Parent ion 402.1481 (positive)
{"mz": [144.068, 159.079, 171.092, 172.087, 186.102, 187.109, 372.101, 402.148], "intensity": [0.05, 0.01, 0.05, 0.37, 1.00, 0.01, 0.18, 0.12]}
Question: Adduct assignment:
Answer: [M+H]+
Question: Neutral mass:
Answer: 401.1409
Question: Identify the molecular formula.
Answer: C20H23N3O4S
Question: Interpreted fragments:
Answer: 372.101 C18H18N3O4S+; 186.102 C11H12N3+; 172.087 C10H10N3+; 171.092 C11H11N2+; 144.068 C9H8N2+
Question: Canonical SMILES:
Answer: O=S(=O)(NC(C)c1ccc(-n2ccnc2)cc1)c1cc(OC)c(C)cc1OC
Question: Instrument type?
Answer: Orbitrap ID-X
Question: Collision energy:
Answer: NCE 45
